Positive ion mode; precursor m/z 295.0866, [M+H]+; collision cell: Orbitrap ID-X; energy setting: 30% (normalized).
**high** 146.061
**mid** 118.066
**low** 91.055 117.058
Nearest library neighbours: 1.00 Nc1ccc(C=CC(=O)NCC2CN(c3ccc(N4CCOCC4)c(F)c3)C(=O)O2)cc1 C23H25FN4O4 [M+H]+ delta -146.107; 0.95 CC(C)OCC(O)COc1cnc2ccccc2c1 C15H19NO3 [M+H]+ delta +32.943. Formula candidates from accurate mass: C8H17ClF2N2O5 (-0.3 ppm), C13H20Cl2O3 (+1.3 ppm), C12H14N4O3S (+2.3 ppm), C11H19ClN2O3S (-4.0 ppm), C8H18F3N2O2PS (+4.9 ppm); 25 CHNOPSFCl formulas within 5 ppm. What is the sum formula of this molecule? C12H14N4O3S. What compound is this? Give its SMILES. O=S(=O)(NCc1cn(-c2ccc(O)cc2)nn1)C1CC1.
